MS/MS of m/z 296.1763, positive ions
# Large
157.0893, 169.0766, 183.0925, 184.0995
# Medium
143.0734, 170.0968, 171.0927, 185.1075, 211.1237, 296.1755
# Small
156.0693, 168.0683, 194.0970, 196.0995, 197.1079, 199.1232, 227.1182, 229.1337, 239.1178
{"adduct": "[M+H]+", "neutral_mass": "295.1685", "candidate_formulas": "C18H21N3O (+1.9 ppm), C16H26NO2P (-3.7 ppm), C8H22FN9S (-4.3 ppm), C13H21F4N3 (+6.3 ppm), C12H26ClN3O3 (+9.3 ppm); 16 CHNOPSFCl formulas within 10 ppm", "formula": "C18H21N3O", "smiles": "N1(c2ccnc3ccc(C)cc23)CCCC1C(=O)NC1CC1", "instrument": "Bruker timsTOF Pro 2", "collision_energy": "40 eV", "ccs": "170.2"}
